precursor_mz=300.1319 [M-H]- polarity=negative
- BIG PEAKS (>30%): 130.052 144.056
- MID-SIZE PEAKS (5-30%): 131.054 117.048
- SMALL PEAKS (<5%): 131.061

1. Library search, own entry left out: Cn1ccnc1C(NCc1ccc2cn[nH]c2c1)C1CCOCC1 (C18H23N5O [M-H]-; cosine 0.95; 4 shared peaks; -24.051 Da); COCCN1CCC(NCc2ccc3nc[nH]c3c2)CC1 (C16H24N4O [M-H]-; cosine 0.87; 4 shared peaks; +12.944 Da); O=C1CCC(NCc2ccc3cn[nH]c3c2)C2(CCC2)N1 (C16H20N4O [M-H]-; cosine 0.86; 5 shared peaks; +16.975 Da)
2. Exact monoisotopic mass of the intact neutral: 301.1391
3. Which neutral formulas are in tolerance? C17H17F2N3 (+0.4 ppm), C7H15F4N9 (+1.7 ppm), C8H20FN5O6 (-1.9 ppm), C13H23ClF3NO (-9.5 ppm), C9H18F3N5O3 (+10.0 ppm); 30 CHNOPSFCl formulas within 10 ppm
4. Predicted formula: C17H17F2N3
5. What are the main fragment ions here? 144.056 C8H6N3-; 131.061 C8H7N2-; 130.052 C8H6N2-; 117.048 C7H5N2-
6. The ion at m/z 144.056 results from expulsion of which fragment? C9H10F2
7. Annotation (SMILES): n1cc2ccc(CNC(CC)c3cc(F)ccc3F)cc2[nH]1
8. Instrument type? Bruker timsTOF Pro 2
9. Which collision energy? 60 eV
10. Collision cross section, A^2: 174.6
